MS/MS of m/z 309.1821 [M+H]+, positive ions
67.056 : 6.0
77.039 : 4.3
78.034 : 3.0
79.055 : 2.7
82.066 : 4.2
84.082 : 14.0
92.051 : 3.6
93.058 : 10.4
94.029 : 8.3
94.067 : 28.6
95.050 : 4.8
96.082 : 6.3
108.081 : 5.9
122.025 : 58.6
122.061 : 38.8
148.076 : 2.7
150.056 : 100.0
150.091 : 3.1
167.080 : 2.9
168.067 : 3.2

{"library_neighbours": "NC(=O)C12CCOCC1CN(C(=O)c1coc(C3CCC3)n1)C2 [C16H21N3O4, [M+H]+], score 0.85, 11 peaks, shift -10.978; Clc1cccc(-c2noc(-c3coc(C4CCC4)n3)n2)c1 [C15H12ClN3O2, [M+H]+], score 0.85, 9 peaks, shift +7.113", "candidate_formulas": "C16H24N2O4 (+3.9 ppm), C14H26F2N2OS (+4.6 ppm), C16H24F4O (-4.9 ppm); 23 CHNOPSFCl formulas within 10 ppm", "formula": "C16H24N2O4", "smiles": "COCC1CN(C(=O)c2coc(C3CCC3)n2)CC(C)(C)O1", "instrument": "Bruker timsTOF Pro 2", "collision_energy": "60 eV", "ccs": "176.4"}
